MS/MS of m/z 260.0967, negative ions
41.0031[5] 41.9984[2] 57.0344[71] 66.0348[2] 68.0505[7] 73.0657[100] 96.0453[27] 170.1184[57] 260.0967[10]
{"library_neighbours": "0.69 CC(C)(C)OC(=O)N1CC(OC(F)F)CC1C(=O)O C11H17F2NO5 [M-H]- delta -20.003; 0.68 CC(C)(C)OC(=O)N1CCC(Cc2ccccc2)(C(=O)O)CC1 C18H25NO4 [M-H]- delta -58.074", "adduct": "[M-H]-", "neutral_mass": "261.1035", "formula": "C11H19NO4S", "class": "Carboxylic acids and derivatives", "smiles": "CC(C)(C)OC(=O)N1CSC(C)(C)C1C(=O)O", "instrument": "Orbitrap ID-X, MSn scans merged into one pseudo-MS2", "collision_energy": "merged NCE 20/30/40/60"}
